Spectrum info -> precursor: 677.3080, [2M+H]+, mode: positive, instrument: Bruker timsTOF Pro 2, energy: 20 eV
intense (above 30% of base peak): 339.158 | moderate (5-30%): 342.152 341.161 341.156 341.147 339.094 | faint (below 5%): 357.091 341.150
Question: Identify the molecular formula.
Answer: C16H23ClN4O2
Question: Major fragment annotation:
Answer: 339.158 C16H24ClN4O2+
